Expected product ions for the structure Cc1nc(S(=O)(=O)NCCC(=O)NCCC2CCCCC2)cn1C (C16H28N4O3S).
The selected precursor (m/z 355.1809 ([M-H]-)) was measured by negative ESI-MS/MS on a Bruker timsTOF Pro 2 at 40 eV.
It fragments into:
tall (> 30 %): m/z 168.1394, 174.0339
medium (5–30 %): m/z 122.0978, 150.1278, 159.0229
